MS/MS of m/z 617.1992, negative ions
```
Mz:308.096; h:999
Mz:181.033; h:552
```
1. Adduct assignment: [2M-H]-
2. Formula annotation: C15H19NO4S
3. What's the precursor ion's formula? C30H37N2O8S2-
4. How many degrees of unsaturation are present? 7
5. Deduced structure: CC1CCN(S(=O)(=O)c2ccc3c(c2)CCC3)C1C(=O)O
6. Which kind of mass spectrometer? Bruker timsTOF Pro 2
7. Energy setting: 40 eV
8. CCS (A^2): 229.7
